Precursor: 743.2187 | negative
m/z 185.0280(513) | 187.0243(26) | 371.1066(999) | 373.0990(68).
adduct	[2M-H]-
neutral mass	372.1144
formula	C19H20N2O4S
smiles	CCc1cc(=O)c2cc(NS(=O)(=O)c3cccc(COC)c3)ccc2[nH]1
name	N-(2-ethyl-4-oxo-1,4-dihydroquinolin-6-yl)-3-(methoxymethyl)benzene-1-sulfonamide
instrument	Bruker timsTOF Pro 2
collision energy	40 eV
ccs	256.3
